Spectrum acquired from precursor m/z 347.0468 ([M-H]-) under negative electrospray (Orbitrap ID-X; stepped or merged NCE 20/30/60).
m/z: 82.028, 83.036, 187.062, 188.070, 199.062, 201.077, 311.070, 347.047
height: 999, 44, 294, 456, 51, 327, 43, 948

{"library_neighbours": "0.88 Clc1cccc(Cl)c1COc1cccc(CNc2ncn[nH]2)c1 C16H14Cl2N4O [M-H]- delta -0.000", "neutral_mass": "348.0545", "formula": "C16H14Cl2N4O", "precursor_ion": "C16H13Cl2N4O-", "fragments": "201.077 C10H9N4O-; 188.070 C9H8N4O-; 187.062 C9H7N4O-; 83.036 C2H3N4-; 82.028 C2H2N4-", "smiles": "Clc1ccc(COc2cccc(CNc3ncn[nH]3)c2)c(Cl)c1"}
